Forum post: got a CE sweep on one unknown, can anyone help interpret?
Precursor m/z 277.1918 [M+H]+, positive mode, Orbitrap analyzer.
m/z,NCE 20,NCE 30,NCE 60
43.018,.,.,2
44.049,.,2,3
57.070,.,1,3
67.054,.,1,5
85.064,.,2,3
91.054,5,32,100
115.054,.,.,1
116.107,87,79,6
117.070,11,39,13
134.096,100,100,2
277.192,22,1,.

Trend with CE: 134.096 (C9H12N+) dominant early, 91.054 (C7H7+) dominant late.
Fragments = 134.096 C9H12N+; 117.070 C9H9+; 116.107 C6H14NO+; 91.054 C7H7+
Formula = C16H24N2O2
Smiles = C1COCCC1N(C)C(=O)C(N)CCc1ccccc1
